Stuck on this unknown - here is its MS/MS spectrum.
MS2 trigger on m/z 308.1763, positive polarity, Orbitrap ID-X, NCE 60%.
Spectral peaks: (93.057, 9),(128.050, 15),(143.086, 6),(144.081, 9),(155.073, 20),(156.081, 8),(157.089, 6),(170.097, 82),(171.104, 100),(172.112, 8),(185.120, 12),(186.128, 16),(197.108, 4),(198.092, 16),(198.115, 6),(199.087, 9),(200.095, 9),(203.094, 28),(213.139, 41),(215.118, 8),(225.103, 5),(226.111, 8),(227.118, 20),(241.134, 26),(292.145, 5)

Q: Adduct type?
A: [M+H]+
Q: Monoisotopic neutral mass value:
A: 307.1685
Q: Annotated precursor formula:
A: C19H22N3O+
Q: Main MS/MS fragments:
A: 213.139 C14H17N2+; 171.104 C12H13N+; 170.097 C12H12N+
Q: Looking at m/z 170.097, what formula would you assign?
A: C12H12N+
Q: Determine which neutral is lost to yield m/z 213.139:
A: C5H5NO
Q: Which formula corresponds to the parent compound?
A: C19H21N3O
Q: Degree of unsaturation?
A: 11
Q: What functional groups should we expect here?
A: amide, benzene ring, pyridine
Q: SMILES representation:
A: CC(C)c1cc(C(=O)NCCn2cccc2)c2ccccc2n1
